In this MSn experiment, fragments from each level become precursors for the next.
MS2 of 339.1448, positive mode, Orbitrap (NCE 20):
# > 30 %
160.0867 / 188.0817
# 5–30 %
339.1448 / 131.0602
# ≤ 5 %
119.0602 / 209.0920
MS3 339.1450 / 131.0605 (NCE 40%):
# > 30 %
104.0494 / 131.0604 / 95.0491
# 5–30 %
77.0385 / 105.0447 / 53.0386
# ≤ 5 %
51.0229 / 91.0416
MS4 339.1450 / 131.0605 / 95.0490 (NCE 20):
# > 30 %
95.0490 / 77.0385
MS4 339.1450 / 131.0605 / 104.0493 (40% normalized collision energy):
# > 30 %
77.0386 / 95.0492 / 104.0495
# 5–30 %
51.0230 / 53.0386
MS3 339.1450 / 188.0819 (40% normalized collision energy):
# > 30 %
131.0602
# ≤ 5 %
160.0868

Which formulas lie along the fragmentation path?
C18H19N4O3+, minus C10H12N2O3 gives C8H7N2+, minus CHN gives C7H6N+
C18H19N4O3+, minus C8H9NO2 gives C10H10N3O+
Adduct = [M+H]+
Formula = C18H18N4O3
Smiles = COC(=O)c1ccccc1NC(=O)CNCn1cnc2ccccc21
Name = methyl 2-({[(1H-benzimidazol-1-ylmethyl)amino]acetyl}amino)benzoate
